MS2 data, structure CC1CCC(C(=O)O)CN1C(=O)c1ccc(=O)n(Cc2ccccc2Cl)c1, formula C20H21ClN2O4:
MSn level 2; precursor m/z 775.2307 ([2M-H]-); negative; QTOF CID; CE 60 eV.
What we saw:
218.0376(15) C12H9ClNO-
341.1058(17) C19H18ClN2O2-
343.1221(100) C19H20ClN2O2-
387.1111(66) C20H20ClN2O4-
